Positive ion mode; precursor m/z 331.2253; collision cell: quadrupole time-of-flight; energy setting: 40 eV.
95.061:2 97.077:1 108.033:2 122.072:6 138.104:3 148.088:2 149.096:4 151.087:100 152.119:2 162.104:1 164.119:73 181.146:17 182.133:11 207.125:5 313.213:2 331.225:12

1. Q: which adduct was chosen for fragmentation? [M+H]+
2. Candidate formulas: C14H27FN6O2 (+0.2 ppm), C17H26N6O (+3.7 ppm), C18H31FO4 (-7.9 ppm); 17 CHNOPSFCl formulas within 10 ppm
3. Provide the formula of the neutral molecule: C17H26N6O
4. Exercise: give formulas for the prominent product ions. 207.125 C10H15N4O+, 181.146 C9H17N4+, 164.119 C9H14N3+, 151.087 C8H11N2O+, 122.072 C6H8N3+
5. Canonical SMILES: CC(C)Cc1cc(C(=O)NC2CCc3nnc(C(C)C)n3C2)[nH]n1
